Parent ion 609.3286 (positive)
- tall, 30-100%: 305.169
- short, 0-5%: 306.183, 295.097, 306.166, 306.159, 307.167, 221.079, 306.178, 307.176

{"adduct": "[2M+H]+", "formula": "C17H24N2OS", "fragments": "305.169 C17H25N2OS+", "instrument": "Bruker timsTOF Pro 2", "collision_energy": "20 eV", "ccs": "235.1"}
